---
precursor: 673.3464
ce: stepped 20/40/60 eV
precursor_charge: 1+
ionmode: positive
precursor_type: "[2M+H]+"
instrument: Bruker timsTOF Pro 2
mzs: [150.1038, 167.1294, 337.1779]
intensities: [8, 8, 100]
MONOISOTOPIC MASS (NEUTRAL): 336.1699
Formula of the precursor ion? C36H41N12O2+
Top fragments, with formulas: 337.1779 C18H21N6O+, 167.1294 C8H15N4+, 150.1038 C8H12N3+
Give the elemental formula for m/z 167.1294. C8H15N4+
Formula: C18H20N6O
Anyone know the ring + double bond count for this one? 12
Please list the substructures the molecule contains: amide; benzene ring; pyrazole
Connectivity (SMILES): O=C(NCc1nnc2n1CCCCC2)c1cc(-c2ccccc2)[nH]n1
Q: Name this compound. 5-phenyl-N-({5H,6H,7H,8H,9H-[1,2,4]triazolo[4,3-a]azepin-3-yl}methyl)-1H-pyrazole-3-carboxamide
